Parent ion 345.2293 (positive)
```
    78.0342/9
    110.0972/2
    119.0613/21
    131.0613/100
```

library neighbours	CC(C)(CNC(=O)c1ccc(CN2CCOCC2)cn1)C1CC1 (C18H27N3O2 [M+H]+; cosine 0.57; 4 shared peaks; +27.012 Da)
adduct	[M+H]+
candidate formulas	C19H28N4O2 (+2.3 ppm), C17H33N2O3P (-2.5 ppm), C16H29F5N2 (-8.9 ppm); 22 CHNOPSFCl formulas within 10 ppm
formula	C19H28N4O2
precursor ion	C19H29N4O2+
fragments	131.0613 C8H7N2+, 119.0613 C7H7N2+, 78.0342 C5H4N+
smiles	CC(C)(C)OC(=O)NCC1CCCN(Cc2cnc3ccccn23)C1
instrument	Bruker timsTOF Pro 2
collision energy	60 eV
ccs	182.7
